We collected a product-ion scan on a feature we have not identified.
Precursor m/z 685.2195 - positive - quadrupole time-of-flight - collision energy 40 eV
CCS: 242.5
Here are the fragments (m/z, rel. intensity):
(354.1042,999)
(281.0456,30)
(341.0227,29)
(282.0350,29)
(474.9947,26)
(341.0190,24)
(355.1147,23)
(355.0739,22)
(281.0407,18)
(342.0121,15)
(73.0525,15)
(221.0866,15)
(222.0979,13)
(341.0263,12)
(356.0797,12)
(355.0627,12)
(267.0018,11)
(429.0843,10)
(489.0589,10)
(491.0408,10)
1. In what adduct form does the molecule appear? [2M+Na]+
2. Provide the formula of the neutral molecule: C14H16F3N3O3
3. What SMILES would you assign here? NC(=O)C1CCCN(C(=O)Cn2cc(C(F)(F)F)ccc2=O)C1
